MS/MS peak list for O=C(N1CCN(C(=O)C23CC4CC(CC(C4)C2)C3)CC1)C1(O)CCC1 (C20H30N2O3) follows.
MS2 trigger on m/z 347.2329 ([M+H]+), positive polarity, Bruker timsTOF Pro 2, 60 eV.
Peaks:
strong (>30%): 135.1173 [C10H15+]
medium (5-30%): 77.0389 79.0541 [C6H7+] 93.0702 [C7H9+] 107.0860 [C8H11+]
weak (<5%): 67.0548 [C5H7+] 81.0701 [C6H9+] 91.0550
CCS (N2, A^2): 188.1
